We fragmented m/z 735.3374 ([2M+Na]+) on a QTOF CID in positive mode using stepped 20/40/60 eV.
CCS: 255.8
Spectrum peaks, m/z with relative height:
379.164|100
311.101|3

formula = C20H24N2O4
rdbe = 10
smiles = COc1ccccc1OCC(=O)NCc1ccnc(OC2CCCC2)c1
